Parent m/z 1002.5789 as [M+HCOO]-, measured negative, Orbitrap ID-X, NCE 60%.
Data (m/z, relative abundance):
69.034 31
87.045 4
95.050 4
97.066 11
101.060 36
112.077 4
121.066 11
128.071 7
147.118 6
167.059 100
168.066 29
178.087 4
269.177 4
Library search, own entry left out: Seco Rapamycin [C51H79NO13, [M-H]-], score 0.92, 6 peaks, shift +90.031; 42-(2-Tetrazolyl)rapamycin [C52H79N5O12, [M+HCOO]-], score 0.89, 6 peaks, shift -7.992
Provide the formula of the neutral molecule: C53H83NO14
Precursor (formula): C54H84NO16-
Formula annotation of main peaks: 121.066 C8H9O-, 101.060 C5H9O2-, 97.066 C6H9O-, 95.050 C6H7O-, 69.034 C4H5O-
Proper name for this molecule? 001, RAD
Suggested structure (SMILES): C1(O)C(C)=CC(C)C(=O)CC(C(C)CC2CCC(OCCO)C(OC)C2)OC(=O)C2CCCCN2C(=O)C(=O)C2(O)OC(CCC2C)CC(OC)C(C)=CC=CC=CC(C)CC(C)C(=O)C1OC
